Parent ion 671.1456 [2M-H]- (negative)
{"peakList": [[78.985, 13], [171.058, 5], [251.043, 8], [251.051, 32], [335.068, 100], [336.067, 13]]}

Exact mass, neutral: 336.0755. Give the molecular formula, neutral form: C13H15F3N2O3S. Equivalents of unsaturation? 6. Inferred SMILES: O=S(C)(=O)N1CCc2c(cccc2NC(=O)CC(F)(F)F)C1. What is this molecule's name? 3,3,3-trifluoro-N-(2-methanesulfonyl-1,2,3,4-tetrahydroisoquinolin-5-yl)propanamide. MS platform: Bruker timsTOF Pro 2. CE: 60 eV. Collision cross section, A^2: 233.6.
